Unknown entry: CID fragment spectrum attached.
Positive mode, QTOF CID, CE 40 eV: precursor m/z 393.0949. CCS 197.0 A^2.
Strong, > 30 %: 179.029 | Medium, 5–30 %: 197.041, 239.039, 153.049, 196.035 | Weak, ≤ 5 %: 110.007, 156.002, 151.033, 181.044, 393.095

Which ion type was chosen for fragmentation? [M+H]+
Identify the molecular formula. C18H18ClFN4OS
What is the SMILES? Cc1nn(C)c2sc(C(=O)NC3CCN(c4ccc(Cl)c(F)c4)C3)cc12
Give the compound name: N-[1-(4-chloro-3-fluorophenyl)pyrrolidin-3-yl]-1,3-dimethyl-1H-thieno[2,3-c]pyrazole-5-carboxamide
